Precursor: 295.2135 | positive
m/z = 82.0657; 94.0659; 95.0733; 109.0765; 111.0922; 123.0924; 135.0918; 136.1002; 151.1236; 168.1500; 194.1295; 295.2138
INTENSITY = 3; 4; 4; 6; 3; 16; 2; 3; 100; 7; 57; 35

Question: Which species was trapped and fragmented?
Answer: [M+H]+
Question: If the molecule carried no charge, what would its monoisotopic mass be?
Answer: 294.2056
Question: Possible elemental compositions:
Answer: C8H26N10S (-0.1 ppm), C15H26N4O2 (+2.2 ppm), C10H27ClN8 (+5.1 ppm), C8H23FN10O (+7.4 ppm); 9 CHNOPSFCl formulas within 10 ppm
Question: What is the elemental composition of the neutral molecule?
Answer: C15H26N4O2
Question: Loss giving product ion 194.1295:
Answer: C5H11NO
Question: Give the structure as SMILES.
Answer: Cc1nn(C)c(C)c1CC(C)NC(=O)NC1CCCOC1
Question: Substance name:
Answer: 1-(oxan-3-yl)-3-[1-(1,3,5-trimethyl-1H-pyrazol-4-yl)propan-2-yl]urea
Question: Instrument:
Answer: Bruker timsTOF Pro 2
Question: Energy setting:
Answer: stepped 20/40/60 eV
